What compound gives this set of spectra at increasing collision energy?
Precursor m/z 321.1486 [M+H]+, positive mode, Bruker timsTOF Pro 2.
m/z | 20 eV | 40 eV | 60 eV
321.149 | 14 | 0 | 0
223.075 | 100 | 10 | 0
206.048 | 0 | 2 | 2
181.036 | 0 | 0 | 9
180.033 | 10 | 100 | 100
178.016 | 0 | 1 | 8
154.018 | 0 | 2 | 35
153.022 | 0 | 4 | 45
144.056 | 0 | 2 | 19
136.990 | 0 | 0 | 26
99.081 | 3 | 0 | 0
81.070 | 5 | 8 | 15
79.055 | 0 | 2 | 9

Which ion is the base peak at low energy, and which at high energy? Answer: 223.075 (C10H12ClN4+) and 180.033 (C8H7ClN3+), respectively.
- Write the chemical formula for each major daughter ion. 223.075 C10H12ClN4+; 180.033 C8H7ClN3+; 154.018 C6H5ClN3+; 153.022 C7H6ClN2+; 144.056 C8H6N3+; 136.990 C6H2ClN2+; 81.070 C6H9+
- Formula: C16H21ClN4O
- Predicted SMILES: CC(C)CCC(=O)N1CCN(c2ncc(C#N)cc2Cl)CC1
- Can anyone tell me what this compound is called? 5-chloro-6-[4-(4-methylpentanoyl)piperazin-1-yl]pyridine-3-carbonitrile
